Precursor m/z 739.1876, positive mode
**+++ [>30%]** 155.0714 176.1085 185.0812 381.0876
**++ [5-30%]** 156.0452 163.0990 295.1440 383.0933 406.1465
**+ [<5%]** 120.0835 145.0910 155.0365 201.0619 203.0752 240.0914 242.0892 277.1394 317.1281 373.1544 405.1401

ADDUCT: [2M+Na]+
FORMULA: C18H18N2O4S
PRECURSOR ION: C36H36N4NaO8S2+
SMILES: O=S(=O)(Cc1noc2ccccc12)N1CC(CO)Cc2ccccc21
INSTRUMENT: Bruker timsTOF Pro 2
COLLISION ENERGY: 60 eV
CCS: 255.0
